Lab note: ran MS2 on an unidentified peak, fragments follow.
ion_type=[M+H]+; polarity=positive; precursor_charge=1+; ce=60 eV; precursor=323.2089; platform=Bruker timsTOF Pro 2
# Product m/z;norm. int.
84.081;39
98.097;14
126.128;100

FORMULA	C16H26N4O3
RDBE	6
GROUPS	amide, alcohol, tertiary amine, piperidine, pyrrolidine
NAME	(3R,5R)-5-(3-methyl-1,2,4-oxadiazol-5-yl)-1-(1-propylpiperidine-2-carbonyl)pyrrolidin-3-ol
SMILES	CCCN1CCCCC1C(=O)N1CC(O)CC1c1nc(C)no1
